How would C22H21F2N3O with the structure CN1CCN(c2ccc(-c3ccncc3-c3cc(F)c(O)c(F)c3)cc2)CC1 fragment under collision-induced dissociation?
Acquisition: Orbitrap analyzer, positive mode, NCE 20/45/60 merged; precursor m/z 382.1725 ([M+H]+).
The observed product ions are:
n | m/z | Rel. Int. % | label
:--- | :--- | :--- | :---
1 | 382.1723 | 100 | C22H22F2N3O+
2 | 58.0648 | 53 | C3H8N+
3 | 325.1145 | 30 | C19H15F2N2O+
4 | 70.0647 | 12 | C4H8N+
5 | 311.0990 | 6 | C18H13F2N2O+
6 | 310.0918 | 5 | C18H12F2N2O+
7 | 72.0803 | 4 | C4H10N+
8 | 305.1085 | 4 | C19H14FN2O+
